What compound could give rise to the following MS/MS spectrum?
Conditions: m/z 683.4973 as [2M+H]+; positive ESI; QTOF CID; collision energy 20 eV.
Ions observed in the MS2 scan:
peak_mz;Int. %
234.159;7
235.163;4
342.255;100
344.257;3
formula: C21H31N3O
smiles: CCN1CCN(c2ccc(C(=O)NC(C)(C3CC3)C3CC3)cc2)CC1
